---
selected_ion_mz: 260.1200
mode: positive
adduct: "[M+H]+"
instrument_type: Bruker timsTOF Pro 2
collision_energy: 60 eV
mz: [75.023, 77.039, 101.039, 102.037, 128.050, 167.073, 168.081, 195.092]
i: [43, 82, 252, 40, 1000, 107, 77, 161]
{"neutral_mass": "259.1121", "candidate_formulas": "C6H16ClF2N7 (+1.3 ppm), C14H14FN3O (+2.4 ppm), C9H20F2NO3P (-8.3 ppm); 15 CHNOPSFCl formulas within 10 ppm", "formula": "C14H14FN3O", "fragments": "195.092 C13H11N2+, 168.081 C12H10N+, 167.073 C12H9N+, 128.050 C9H6N+", "smiles": "NC(=O)C1CC(F)CN1c1ccc2ccccc2n1"}
